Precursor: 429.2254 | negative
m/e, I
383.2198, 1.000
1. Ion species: [M+HCOO]-
2. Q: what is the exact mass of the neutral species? 384.2274
3. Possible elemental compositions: C20H28N6O2 (-0.5 ppm), C18H37ClO6 (-1.7 ppm), C25H33FS (-3.9 ppm); 27 CHNOPSFCl formulas within 5 ppm
4. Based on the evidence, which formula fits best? C20H28N6O2
5. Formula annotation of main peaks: 383.2198 C20H27N6O2-
6. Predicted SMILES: C1CC(n2nnc3c2CCCC3)CCN1C(=O)c1n[nH]c2c1CC(C)OC2C
7. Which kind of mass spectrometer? Orbitrap ID-X
8. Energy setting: NCE 20%
